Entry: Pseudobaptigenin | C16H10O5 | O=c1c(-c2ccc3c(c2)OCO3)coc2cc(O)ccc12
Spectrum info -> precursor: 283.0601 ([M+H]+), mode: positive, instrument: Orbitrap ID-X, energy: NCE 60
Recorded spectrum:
68.997   3; 89.038   10 <C7H5+>; 115.054   5; 129.070   4; 141.070   34; 155.049   7; 168.057   2; 169.065   20; 181.065   3; 183.044   8; 196.052   3; 197.060   44; 224.047   4 <C14H8O3+>; 225.055   100 <C14H9O3+>; 227.071   3 <C14H11O3+>; 253.050   39 <C15H9O4+>; 283.060   3 <C16H11O5+>
